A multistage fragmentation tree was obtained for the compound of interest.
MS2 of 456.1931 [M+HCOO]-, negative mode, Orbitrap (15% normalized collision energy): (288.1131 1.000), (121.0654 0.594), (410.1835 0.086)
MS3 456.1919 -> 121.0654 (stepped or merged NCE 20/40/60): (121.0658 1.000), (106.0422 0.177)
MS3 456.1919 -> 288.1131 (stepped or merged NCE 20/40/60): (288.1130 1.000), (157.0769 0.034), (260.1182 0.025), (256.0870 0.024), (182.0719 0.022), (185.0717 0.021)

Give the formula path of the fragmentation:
C27H26N3O4- -(C19H17N3O3)-> C8H9O-
C27H26N3O4- -(C9H12O3)-> C18H14N3O-
{"formula": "C26H25N3O2", "smiles": "CCc1ccc(OCc2ccccc2C(=O)Nc2ccc3nc(C)cc(N)c3c2)cc1"}
